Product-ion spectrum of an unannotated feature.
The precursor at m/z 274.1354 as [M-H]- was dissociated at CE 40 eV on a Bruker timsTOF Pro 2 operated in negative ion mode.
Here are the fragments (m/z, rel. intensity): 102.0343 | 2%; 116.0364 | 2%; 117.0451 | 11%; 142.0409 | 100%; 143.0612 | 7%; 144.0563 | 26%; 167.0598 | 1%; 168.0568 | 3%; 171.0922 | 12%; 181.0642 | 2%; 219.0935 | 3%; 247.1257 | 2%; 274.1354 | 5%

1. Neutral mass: 275.1422
2. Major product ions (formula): 219.0935 C15H11N2-, 144.0563 C8H6N3-, 143.0612 C9H7N2-, 142.0409 C8H4N3-
3. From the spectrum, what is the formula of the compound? C18H17N3
4. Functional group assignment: aniline nitrogen; benzene ring; pyrimidine
5. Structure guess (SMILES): c1ccc(C(Nc2ncnc3ccccc23)C2CC2)cc1
